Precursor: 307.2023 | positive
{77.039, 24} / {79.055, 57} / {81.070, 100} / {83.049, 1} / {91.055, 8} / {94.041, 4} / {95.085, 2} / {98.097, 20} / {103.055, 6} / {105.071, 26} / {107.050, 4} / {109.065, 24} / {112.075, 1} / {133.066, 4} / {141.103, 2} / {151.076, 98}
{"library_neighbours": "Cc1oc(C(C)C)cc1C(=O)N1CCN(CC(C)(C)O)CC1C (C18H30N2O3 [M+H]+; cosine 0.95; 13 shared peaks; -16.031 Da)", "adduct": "[M+H]+", "formula": "C17H26N2O3", "fragments": "151.076 C9H11O2+, 109.065 C7H9O+, 105.071 C8H9+, 98.097 C6H12N+, 91.055 C7H7+, 81.070 C6H9+, 79.055 C6H7+, 77.039 C6H5+", "rdbe": "6", "smiles": "CC(=O)N1CCC(CNC(=O)c2cc(C(C)C)oc2C)CC1", "instrument": "Bruker timsTOF Pro 2", "collision_energy": "60 eV", "ccs": "179.1"}
